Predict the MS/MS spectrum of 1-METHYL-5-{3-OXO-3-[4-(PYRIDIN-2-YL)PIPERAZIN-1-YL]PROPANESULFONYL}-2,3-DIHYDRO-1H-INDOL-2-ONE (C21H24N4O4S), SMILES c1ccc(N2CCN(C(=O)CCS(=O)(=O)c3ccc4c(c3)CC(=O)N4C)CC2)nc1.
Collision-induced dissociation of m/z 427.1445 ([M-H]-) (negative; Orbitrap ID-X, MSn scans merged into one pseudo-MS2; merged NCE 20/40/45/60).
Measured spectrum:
m/z: 116.0507 Int.: 5 = C8H6N-,
m/z: 131.0377 Int.: 70 = C8H5NO-,
m/z: 132.0450 Int.: 7 = C8H6NO-,
m/z: 145.0533 Int.: 16 = C9H7NO-,
m/z: 146.0248 Int.: 7,
m/z: 146.0611 Int.: 100 = C9H8NO-,
m/z: 147.0326 Int.: 17,
m/z: 148.0401 Int.: 3,
m/z: 162.0561 Int.: 26,
m/z: 209.0150 Int.: 5,
m/z: 210.0228 Int.: 16 = C9H8NO3S-,
m/z: 427.1446 Int.: 22 = C21H23N4O4S-
